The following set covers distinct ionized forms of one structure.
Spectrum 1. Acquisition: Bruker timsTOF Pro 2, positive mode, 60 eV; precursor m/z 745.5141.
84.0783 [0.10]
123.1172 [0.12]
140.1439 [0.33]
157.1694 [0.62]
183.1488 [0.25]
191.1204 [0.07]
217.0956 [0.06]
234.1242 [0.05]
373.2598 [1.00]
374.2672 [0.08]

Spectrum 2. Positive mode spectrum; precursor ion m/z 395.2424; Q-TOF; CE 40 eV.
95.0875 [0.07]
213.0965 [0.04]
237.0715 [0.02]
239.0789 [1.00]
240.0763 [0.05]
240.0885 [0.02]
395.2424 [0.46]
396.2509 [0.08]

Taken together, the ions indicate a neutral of 372.2534 from 745.5141 as [2M+H]+, 372.2532 from 395.2424 as [M+Na]+.
Top-ranked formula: C21H32N4O2
Interpreted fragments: from the [2M+H]+ precursor, 373.2598 C21H33N4O2+, 183.1488 C10H19N2O+, 157.1694 C9H21N2+, 140.1439 C9H18N+, 123.1172 C9H15+
Structural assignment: CC1(C)CC(NC(=O)NCc2cccc(NC(=O)C3CC3)c2)CC(C)(C)N1
